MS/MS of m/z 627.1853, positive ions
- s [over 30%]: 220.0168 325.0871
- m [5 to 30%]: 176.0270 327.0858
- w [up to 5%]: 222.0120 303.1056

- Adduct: [2M+Na]+
- Chemical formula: C17H18O3S
- Tentative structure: Cc1ccccc1CS(=O)Cc1cccc2c1OCCO2
- Compound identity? 5-{[(2-methylphenyl)methanesulfinyl]methyl}-2,3-dihydro-1,4-benzodioxine
- MS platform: Bruker timsTOF Pro 2
- Collision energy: stepped 20/40/60 eV
- Collision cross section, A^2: 237.1
